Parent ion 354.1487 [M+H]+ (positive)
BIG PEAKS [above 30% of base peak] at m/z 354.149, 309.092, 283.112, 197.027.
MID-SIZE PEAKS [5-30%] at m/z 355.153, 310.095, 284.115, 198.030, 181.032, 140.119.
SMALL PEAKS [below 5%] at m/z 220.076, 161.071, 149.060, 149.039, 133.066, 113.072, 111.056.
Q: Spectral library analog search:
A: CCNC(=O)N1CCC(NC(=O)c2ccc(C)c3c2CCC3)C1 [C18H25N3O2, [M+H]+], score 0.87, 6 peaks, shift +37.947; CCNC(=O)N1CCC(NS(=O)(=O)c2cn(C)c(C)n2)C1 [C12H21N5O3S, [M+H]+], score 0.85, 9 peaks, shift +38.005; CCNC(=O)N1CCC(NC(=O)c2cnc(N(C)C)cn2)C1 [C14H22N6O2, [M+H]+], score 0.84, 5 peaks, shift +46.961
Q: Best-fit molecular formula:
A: C16H23N3O4S
Q: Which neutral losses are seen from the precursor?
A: C2H7N (dimethylamine or ethylamine) to 309.092
Q: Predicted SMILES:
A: CCNC(=O)N1CCC(NS(=O)(=O)c2ccc3c(c2)CCCO3)C1
Q: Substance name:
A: 3-(3,4-dihydro-2H-1-benzopyran-6-sulfonamido)-N-ethylpyrrolidine-1-carboxamide
Q: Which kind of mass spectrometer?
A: Bruker timsTOF Pro 2
Q: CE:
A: 20 eV
Q: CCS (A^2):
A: 183.7
